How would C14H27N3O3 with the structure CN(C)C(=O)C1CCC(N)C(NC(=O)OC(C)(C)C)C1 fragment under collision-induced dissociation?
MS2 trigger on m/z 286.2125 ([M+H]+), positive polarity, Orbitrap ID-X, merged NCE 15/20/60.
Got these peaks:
strong (>30%): 96.0804 [C6H10N+] 169.1335 [C9H17N2O+] 186.1600 [C9H20N3O+] 230.1499 [C10H20N3O3+]
medium (5-30%): 46.0649 [C2H8N+] 72.0440 [C3H6NO+] 124.0753 [C7H10NO+] 152.1067 [C9H14NO+] 213.1234 [C10H17N2O3+]
weak (<5%): 79.0539 [C6H7+] 107.0488 [C7H7O+] 212.1393 [C10H18N3O2+] 286.2128 [C14H28N3O3+]
